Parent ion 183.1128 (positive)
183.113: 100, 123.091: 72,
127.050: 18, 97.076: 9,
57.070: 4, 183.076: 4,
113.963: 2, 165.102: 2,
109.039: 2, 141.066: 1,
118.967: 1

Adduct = [M+H]+
Candidate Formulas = C9H14N2O2 (0.0 ppm), C4H15ClN6 (+4.7 ppm)
Formula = C9H14N2O2
Fragments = 123.091 C7H11N2+; 97.076 C5H9N2+; 57.070 C4H9+
Neutral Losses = C2H4O2 (acetic acid) to 123.091
Smiles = Cc1n[nH]c(C)c1C(C)CC(=O)O
Instrument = Orbitrap ID-X
Collision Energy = NCE 20%
